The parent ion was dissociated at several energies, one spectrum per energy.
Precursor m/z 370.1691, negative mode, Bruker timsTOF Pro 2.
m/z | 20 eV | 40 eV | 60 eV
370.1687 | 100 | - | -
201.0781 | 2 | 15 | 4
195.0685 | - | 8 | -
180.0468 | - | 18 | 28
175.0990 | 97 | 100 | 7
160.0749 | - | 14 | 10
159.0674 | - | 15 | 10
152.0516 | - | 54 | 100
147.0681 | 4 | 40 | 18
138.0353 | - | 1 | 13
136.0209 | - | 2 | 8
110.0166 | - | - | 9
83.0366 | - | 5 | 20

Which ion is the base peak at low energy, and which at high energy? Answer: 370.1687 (C19H21FN5O2-) and 152.0516 (C8H7FNO-), respectively.
ADDUCT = [M-H]-
FORMULA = C19H22FN5O2
SMILES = COc1ccc(C(C)NC(=O)CCc2c(C)nc3ncnn3c2C)cc1F
